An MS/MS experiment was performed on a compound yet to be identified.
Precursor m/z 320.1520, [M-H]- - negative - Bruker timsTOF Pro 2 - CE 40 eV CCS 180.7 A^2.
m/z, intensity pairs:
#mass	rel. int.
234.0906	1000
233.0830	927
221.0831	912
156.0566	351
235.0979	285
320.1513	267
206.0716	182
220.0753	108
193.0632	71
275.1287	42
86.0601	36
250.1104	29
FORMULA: C18H19N5O
SMILES: Cc1cc(NCC(C)(C)C(N)=O)n2c(nc3ccccc32)c1C#N
